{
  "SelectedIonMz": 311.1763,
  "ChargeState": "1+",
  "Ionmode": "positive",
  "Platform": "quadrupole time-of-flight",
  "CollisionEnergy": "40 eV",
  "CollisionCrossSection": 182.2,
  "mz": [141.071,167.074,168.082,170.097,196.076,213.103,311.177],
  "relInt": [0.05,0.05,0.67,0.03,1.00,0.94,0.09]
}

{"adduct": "[M+H]+", "formula": "C19H22N2O2", "smiles": "N(C(=O)c1ccc(-c2ccccc2)nc1C)C1(CO)CCCC1"}
